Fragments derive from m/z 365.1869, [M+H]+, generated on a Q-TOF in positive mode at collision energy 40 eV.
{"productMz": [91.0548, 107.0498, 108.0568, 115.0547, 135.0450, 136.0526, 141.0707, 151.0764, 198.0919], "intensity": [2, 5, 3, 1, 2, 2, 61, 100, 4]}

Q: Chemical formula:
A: C22H24N2O3
Q: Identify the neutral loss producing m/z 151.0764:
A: C13H14N2O
Q: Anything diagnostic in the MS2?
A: 107.0498 = hydroxybenzyl
Q: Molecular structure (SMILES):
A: COc1ccc(CNC(=O)N(C)Cc2ccc3ccccc3c2)cc1OC
